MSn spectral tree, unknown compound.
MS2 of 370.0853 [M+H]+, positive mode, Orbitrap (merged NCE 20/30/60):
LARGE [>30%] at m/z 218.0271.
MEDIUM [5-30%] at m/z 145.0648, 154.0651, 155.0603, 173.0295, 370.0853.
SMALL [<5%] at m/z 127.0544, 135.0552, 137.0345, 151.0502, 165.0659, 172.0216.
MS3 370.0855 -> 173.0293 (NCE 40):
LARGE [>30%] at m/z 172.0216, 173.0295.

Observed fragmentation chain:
C18H16N3O4S+ -(C8H9N2O4)-> C10H7NS+
Empirical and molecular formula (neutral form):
C18H15N3O4S
Output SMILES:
COc1ncccc1NC(=O)CN1c2cccc3cccc(c23)S1(=O)=O
